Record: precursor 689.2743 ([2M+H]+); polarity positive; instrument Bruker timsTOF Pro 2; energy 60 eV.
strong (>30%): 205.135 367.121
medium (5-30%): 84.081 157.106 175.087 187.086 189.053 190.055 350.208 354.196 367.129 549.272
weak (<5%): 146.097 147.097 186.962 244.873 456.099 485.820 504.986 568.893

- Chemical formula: C16H19F3N2O3
- Give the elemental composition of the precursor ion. C32H39F6N4O6+
- Proposed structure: CC(NC(=O)NC1C=CC(CO)C1)c1ccc(OC(F)(F)F)cc1
